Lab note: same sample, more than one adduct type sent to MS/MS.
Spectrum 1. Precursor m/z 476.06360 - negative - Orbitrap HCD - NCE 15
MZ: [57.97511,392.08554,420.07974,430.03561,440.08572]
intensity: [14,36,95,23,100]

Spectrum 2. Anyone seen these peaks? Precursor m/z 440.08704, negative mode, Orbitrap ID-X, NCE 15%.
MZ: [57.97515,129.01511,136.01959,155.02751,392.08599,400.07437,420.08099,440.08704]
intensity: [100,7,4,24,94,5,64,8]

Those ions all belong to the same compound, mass 441.0942 from 476.06360 as [M+Cl]-; 441.0943 from 440.08704 as [M-H]-.
1. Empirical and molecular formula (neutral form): C22H17F2N3O3S
2. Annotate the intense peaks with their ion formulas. from the [M+Cl]- precursor, 440.08572 C22H16F2N3O3S-, 420.07974 C22H15FN3O3S-
3. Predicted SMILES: c1(C)c(C)nc2scc(-c3cccc(NC(=O)COc4ccc(F)cc4F)c3)n2c1=O
